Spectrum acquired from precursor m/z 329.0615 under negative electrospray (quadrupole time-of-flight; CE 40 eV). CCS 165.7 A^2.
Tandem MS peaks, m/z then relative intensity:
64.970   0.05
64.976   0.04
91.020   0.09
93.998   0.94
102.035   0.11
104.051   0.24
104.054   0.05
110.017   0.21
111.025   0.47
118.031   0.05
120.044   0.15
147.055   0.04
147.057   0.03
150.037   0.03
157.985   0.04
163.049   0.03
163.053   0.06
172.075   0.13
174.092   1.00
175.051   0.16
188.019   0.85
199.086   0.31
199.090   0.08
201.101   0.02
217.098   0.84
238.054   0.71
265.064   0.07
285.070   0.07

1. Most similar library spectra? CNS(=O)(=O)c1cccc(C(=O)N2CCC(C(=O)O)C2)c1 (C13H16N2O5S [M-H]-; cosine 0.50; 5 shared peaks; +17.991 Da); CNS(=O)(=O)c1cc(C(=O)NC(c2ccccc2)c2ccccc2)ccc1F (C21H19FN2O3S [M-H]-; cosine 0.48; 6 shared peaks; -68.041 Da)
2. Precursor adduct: [M-H]-
3. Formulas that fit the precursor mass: C7H14F4N2O8 (+0.4 ppm), C13H15FN2O5S (+0.6 ppm), C9H17ClFN4O4P (+8.4 ppm); 95 CHNOPSFCl formulas within 10 ppm
4. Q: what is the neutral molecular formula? C13H15FN2O5S
5. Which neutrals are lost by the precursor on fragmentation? CO2 (carbon dioxide) to 285.070
6. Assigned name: 1-[4-fluoro-3-(methylsulfamoyl)benzoyl]pyrrolidine-3-carboxylic acid
7. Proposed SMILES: C(=O)(c1ccc(F)c(S(=O)(=O)NC)c1)N1CCC(C(=O)O)C1
